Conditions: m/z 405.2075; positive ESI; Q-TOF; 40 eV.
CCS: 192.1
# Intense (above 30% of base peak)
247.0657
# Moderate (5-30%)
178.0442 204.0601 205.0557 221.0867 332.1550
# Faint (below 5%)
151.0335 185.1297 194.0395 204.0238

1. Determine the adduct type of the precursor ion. [M+H]+
2. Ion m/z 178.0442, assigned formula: C8H8N3S+
3. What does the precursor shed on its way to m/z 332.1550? C3H7NO
4. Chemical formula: C19H28N6O2S
5. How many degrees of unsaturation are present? 9
6. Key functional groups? amide, aniline nitrogen, urea, piperazine, thiophene, pyrimidine
7. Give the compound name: N,N,4-trimethyl-2-[(4-{thieno[2,3-d]pyrimidin-4-yl}piperazine-1-carbonyl)amino]pentanamide
8. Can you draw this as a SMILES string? CC(C)CC(NC(=O)N1CCN(c2ncnc3sccc23)CC1)C(=O)N(C)C
